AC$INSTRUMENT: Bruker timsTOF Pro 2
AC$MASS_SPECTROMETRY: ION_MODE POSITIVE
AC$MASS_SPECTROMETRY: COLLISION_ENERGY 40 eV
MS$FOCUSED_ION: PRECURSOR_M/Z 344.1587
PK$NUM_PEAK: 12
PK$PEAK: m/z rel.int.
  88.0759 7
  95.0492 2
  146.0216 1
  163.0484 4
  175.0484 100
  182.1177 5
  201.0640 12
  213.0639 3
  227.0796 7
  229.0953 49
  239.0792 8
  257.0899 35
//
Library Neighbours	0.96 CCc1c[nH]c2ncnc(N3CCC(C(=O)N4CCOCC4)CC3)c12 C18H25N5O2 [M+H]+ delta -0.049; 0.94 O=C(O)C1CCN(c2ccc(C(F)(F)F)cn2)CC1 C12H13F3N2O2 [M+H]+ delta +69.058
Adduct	[M+H]+
Formula	C16H20F3N3O2
Neutral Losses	C4H9NO (morpholine) to 257.0899
Smiles	O=C(C1CCN(c2cc(C(F)(F)F)ccn2)CC1)N1CCOCC1
